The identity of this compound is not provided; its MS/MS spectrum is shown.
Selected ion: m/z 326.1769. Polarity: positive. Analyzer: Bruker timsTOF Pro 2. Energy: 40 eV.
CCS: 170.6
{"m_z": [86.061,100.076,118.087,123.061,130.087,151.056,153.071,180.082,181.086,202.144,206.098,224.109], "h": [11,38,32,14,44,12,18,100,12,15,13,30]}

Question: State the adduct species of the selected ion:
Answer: [M+H]+
Question: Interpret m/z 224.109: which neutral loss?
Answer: C5H10O2
Question: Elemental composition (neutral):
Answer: C17H24FNO4
Question: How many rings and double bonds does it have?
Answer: 6
Question: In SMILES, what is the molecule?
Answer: OC(COC1CCOCC1)CN1CCOc2cccc(F)c2C1
